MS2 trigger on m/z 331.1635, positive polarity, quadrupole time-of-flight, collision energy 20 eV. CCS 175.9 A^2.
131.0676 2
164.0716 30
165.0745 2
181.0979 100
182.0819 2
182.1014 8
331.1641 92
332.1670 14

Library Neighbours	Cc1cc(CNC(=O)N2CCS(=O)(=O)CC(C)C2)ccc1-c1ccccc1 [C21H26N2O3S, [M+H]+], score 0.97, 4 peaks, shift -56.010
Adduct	[M+H]+
Candidate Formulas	C16H21F3N2O2 (+2.2 ppm), C15H26ClF3O2 (-3.4 ppm), C10H23FN4O7 (+3.5 ppm), C18H28ClFS (-6.7 ppm), C16H27ClN2OS (+9.0 ppm); 44 CHNOPSFCl formulas within 10 ppm
Formula	C16H21F3N2O2
Precursor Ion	C16H22F3N2O2+
Rdbe	6
Smiles	O=C(NC1CCCC(C(F)(F)F)C1)c1noc2c1CCCCC2
